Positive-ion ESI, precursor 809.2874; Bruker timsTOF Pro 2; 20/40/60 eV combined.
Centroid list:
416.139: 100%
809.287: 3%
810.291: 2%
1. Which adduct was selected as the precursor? [2M+Na]+
2. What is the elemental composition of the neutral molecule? C22H20FN3O3
